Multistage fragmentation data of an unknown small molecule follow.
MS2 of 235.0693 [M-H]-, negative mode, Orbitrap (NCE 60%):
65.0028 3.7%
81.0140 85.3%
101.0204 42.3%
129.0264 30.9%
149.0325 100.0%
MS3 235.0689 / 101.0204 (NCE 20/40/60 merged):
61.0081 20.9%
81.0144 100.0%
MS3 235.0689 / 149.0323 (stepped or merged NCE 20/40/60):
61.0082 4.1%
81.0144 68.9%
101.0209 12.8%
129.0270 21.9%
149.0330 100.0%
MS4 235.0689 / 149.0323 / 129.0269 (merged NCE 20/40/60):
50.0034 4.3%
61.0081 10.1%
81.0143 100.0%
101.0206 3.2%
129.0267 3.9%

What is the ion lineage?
C9H10F3N2O2-, minus C4H6O2 gives C5H4F3N2-, minus FH gives C5H3F2N2-
Formula: C9H11F3N2O2
Smiles: Cc1cc(C(F)(F)F)nn1CC(C)C(=O)O
